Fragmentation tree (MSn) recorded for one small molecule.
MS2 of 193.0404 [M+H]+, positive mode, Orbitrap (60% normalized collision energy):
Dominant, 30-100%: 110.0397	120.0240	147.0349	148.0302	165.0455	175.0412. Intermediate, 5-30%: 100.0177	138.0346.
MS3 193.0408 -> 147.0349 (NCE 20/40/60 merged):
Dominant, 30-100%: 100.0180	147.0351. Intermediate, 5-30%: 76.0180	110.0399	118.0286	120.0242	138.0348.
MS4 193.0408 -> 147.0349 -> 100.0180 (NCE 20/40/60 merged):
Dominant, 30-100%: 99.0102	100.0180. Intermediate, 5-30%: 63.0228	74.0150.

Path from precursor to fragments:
C9H6FN2O2+ -(CH2O2)-> C8H4FN2+ -(CH2FN)-> C7H2N+
1. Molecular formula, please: C9H5FN2O2
2. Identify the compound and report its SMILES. O=C(O)c1cc(F)cc2nccnc12
